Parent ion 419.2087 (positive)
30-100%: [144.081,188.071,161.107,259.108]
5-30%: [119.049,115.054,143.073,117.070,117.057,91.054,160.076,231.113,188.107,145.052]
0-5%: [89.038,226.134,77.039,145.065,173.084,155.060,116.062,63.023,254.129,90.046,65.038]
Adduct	[M+H]+
Candidate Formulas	C18H32Cl2N6O (-0.1 ppm), C21H35FO3S2 (+0.6 ppm), C24H26N4O3 (+2.2 ppm), C16H37Cl2N4O2P (-4.1 ppm), C20H30F3N2O2P (+4.1 ppm); 62 CHNOPSFCl formulas within 5 ppm
Formula	C24H26N4O3
Diagnostic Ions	77.039 = phenyl
Class	Carboxylic acids and derivatives
Smiles	c12cc(OC)ccc1n(C)c(C(=O)NC(C)C(=O)NCCc1c[nH]c3ccccc13)c2
Instrument	Orbitrap ID-X, MSn scans merged into one pseudo-MS2
Collision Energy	stepped or merged NCE 15/20/40/60
